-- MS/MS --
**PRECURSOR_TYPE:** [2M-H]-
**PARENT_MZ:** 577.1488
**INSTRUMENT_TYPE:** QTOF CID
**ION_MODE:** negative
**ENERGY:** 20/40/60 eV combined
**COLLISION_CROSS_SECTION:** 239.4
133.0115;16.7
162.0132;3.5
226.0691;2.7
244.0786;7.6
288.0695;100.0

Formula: C15H15NO3S
Precursor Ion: C30H29N2O6S2-
Fragments: 288.0695 C15H14NO3S-; 244.0786 C14H14NOS-; 133.0115 C8H5S-
Groups: carboxylic acid, amide, benzene ring, piperidine, thiophene
Smiles: O=C(O)C1CCN(C(=O)c2csc3ccccc23)CC1
